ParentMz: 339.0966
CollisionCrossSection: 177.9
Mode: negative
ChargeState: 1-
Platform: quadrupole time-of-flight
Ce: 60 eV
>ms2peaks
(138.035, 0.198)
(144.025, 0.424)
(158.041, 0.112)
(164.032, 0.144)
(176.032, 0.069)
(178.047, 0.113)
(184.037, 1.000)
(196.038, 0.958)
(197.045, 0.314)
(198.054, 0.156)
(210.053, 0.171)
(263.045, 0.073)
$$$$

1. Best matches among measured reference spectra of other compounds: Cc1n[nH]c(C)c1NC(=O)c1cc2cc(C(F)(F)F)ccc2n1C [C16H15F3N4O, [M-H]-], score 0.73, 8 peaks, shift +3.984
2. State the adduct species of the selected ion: [M-H]-
3. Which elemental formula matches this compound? C16H15F3N2O3
4. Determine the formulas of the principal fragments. 196.038 C10H5F3N-; 184.037 C9H5F3N-; 138.035 C10H4N-
5. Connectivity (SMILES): Cn1c(C(=O)N(CC(=O)O)C2CC2)cc2cc(C(F)(F)F)ccc21
